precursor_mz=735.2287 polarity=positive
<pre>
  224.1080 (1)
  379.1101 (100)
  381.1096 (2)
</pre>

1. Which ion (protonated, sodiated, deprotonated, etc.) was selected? [2M+Na]+
2. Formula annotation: C19H20N2O3S
3. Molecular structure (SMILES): CCC(=O)N1CSCC1C(=O)Nc1cccc(Oc2ccccc2)c1
4. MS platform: Bruker timsTOF Pro 2
5. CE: 60 eV
6. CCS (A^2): 252.0
